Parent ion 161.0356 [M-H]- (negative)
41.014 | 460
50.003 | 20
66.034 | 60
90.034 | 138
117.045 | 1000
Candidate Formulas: C8H6N2O2 (-0.3 ppm)
Formula: C8H6N2O2
Smiles: O=C(O)c1cccc2cn[nH]c12
Name: 1H-Indazole-7-carboxylic acid
Instrument: Orbitrap ID-X
Collision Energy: NCE 60%
